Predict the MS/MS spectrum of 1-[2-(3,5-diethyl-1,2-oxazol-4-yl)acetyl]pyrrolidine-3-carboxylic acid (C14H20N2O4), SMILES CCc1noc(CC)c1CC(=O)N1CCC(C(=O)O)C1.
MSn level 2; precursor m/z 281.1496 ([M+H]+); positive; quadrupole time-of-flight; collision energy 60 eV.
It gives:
77.040 / 56%
80.051 / 67% C5H6N+
82.067 / 87% C5H8N+
84.082 / 36% C5H10N+
94.066 / 100% C6H8N+
98.062 / 43% C5H8NO+
110.060 / 41% C6H8NO+
110.097 / 37% C7H12N+
Ion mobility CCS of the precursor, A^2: 165.7
